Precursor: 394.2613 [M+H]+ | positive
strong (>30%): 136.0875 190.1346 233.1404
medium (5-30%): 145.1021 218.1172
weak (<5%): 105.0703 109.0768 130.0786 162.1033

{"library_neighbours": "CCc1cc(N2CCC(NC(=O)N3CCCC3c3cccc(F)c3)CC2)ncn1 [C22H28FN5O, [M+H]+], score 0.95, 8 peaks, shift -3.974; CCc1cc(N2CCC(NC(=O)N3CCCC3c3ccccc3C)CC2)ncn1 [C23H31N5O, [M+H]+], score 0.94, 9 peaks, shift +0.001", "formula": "C23H31N5O", "smiles": "CCc1cc(N2CCC(NC(=O)N3CCCC3c3cccc(C)c3)CC2)ncn1", "name": "N-[1-(6-ethylpyrimidin-4-yl)piperidin-4-yl]-2-(3-methylphenyl)pyrrolidine-1-carboxamide", "instrument": "Bruker timsTOF Pro 2", "collision_energy": "60 eV", "ccs": "203.7"}
